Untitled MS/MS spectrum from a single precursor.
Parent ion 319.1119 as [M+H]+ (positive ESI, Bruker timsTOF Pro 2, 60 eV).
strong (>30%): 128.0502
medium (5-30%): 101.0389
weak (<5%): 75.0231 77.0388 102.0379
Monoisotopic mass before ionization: 318.1038. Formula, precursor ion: C16H19N2O3S+. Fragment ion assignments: 128.0502 C9H6N+; 77.0388 C6H5+. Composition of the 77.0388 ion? C6H5+. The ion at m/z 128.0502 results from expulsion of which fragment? C7H13NO3S. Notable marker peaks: 77.0388 = phenyl. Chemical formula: C16H18N2O3S. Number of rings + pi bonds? 9. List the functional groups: amide, sulfone, benzene ring, pyridine. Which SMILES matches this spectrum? CC1C(C)S(=O)(=O)CCN1C(=O)c1ccc2ccccc2n1.
